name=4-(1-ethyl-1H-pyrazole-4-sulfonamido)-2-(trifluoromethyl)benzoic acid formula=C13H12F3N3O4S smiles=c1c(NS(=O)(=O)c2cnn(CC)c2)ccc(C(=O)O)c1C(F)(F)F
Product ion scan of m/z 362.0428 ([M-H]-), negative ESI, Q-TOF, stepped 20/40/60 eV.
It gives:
minor (<5%): 95.062 135.013 158.022 161.999 314.006
moderate (5-30%): 136.020 159.030 182.006 183.014 184.021 294.037 318.055 342.038
major (>30%): 362.044
CCS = 174.7
